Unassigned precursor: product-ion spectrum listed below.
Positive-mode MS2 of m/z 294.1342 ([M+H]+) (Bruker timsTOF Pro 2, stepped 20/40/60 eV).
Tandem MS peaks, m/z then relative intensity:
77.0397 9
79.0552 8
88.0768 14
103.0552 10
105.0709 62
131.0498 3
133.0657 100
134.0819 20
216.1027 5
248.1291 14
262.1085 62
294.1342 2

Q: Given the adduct [M+H]+, what is the neutral mass? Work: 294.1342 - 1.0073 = 293.1269 Da.
Neutral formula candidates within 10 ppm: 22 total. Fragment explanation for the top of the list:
C15H19NO5 +2.0 ppm, 100%
C16H15N5O -2.5 ppm, 89%
C16H20FNOS +6.7 ppm, 87%
C8H16FN7O4 +7.3 ppm, 97%
C15H19NO5 accounts for the largest share of fragment intensity and is selected (+2.0 ppm, RDBE 7).
How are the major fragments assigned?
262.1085 C14H16NO4+, loss of methanol (CH4O)
134.0819 C5H12NO3+, loss of C10H8O2
133.0657 C9H9O+, loss of C6H11NO4
105.0709 C8H9+, loss of C7H11NO5
88.0768 C4H10NO+, loss of C11H10O4
Suggested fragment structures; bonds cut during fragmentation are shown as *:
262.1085 *CCC(NC(=O)C1CCOc2ccccc21)C(=O)O
134.0819 *NC(CCOC)C(=O)O
133.0657 *C1CCOc2ccccc21
88.0768 *NC(*)CCOC
Note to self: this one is COCCC(NC(=O)C1CCOc2ccccc21)C(=O)O, C15H19NO5.
